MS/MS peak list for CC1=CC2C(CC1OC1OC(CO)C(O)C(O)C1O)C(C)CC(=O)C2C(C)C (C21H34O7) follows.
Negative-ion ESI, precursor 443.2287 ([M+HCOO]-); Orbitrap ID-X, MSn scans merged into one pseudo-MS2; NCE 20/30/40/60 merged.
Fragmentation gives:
{"moz": [44.9978,55.0188,59.0135,71.0136,73.0293,85.0294,89.0240,101.0242,113.0242,161.0452,397.2215,443.2266], "intensity": [1.00,0.04,0.05,0.05,0.02,0.05,0.02,0.07,0.04,0.08,0.11,0.09], "annotation": ["CHO2-","C3H3O-","C2H3O2-","C3H3O2-","C3H5O2-","C4H5O2-","C3H5O3-","C4H5O3-","C5H5O3-","C6H9O5-","C21H33O7-",""]}
